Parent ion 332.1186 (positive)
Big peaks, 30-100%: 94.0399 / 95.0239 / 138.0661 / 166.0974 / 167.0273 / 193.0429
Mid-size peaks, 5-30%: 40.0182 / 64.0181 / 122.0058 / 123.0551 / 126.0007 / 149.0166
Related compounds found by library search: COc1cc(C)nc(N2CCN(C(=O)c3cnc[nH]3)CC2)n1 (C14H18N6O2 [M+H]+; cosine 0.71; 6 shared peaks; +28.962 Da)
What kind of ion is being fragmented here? [M+H]+
How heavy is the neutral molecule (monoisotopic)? 331.1103
Proposed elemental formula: C15H17N5O2S
Main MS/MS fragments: 166.0974 C8H12N3O+; 138.0661 C6H8N3O+; 95.0239 C4H3N2O+
Rings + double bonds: 10
Which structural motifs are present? amide; thiophene; pyrazole; pyrimidine
Structure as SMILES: CCn1nccc1C(=O)NCCn1c(C)nc2sccc2c1=O
Instrument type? Orbitrap ID-X, MSn scans merged into one pseudo-MS2
Which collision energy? merged NCE 20/30/40/60
